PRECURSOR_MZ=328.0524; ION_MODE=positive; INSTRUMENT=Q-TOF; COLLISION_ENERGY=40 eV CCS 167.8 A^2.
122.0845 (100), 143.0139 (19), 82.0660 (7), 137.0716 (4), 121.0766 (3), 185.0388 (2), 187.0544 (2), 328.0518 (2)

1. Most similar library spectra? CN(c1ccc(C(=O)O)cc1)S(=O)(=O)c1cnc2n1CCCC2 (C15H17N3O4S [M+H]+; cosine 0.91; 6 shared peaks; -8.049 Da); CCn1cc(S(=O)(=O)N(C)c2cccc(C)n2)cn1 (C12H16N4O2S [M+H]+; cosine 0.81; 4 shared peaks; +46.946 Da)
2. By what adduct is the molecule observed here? [M+H]+
3. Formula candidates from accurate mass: C13H14ClN3O3S (+2.1 ppm), C9H7F2N9OS (-3.4 ppm), C12H19Cl2NO3S (-3.5 ppm), C7H14Cl2F3N5O2 (-7.8 ppm); 93 CHNOPSFCl formulas within 10 ppm
4. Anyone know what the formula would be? C13H14ClN3O3S
5. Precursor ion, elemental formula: C13H15ClN3O3S+
6. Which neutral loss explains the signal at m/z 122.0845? C6H5ClNO3S
7. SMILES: O=S(=O)(Nc1cc(O)ccc1Cl)c1cnc2n1CCCC2
8. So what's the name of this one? N-(2-chloro-5-hydroxyphenyl)-5H,6H,7H,8H-imidazo[1,2-a]pyridine-3-sulfonamide
